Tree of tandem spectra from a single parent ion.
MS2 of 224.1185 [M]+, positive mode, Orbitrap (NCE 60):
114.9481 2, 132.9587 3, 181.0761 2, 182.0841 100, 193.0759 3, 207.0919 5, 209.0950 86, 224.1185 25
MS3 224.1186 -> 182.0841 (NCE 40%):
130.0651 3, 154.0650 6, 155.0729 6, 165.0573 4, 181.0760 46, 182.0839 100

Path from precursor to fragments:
C14H14N3+ -(C2H4N)-> C12H10N2+
Question: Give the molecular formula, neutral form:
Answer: C14H14N3+
Question: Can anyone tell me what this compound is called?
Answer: 3,6-Diamino-10-methylacridinium
Question: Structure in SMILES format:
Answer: C[n+]1c2cc(N)ccc2cc2ccc(N)cc21
